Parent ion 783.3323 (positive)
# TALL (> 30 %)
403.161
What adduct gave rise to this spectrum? [2M+Na]+. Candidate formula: C20H23F3N2O2. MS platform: Bruker timsTOF Pro 2. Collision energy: 40 eV. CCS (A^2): 261.4.
